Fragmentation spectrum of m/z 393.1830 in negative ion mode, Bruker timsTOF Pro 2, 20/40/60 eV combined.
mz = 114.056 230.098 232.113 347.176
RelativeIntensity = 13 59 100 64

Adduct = [M+HCOO]-
Candidate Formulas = C12H25FN8OS (-2.3 ppm), C22H24N2O2 (+2.9 ppm), C19H28ClF3 (+4.7 ppm); 40 CHNOPSFCl formulas within 10 ppm
Formula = C22H24N2O2
Smiles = c1(-c2ccccc2)c(CC(=O)NC(C)(C)CO)c(C)nc2ccccc12
